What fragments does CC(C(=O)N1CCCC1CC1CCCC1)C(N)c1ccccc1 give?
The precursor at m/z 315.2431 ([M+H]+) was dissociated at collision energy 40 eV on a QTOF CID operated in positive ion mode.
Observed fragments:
# > 30 %
81.071 95.086 98.061 100.076 106.066 154.160 180.139 210.186
# 5–30 %
70.066 79.055 135.117 152.144
